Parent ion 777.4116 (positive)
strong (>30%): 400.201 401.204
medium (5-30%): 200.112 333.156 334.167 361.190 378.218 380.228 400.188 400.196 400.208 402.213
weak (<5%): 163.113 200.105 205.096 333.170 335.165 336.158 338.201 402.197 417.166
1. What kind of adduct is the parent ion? [2M+Na]+
2. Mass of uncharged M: 377.2103
3. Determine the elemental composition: C23H27N3O2
4. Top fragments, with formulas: 361.190 C23H25N2O2+
5. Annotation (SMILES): CCNC(=O)c1cccc(CNC(=O)c2cn(CC(C)C)c3ccccc23)c1
6. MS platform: Bruker timsTOF Pro 2
7. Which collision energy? 60 eV
8. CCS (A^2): 274.4
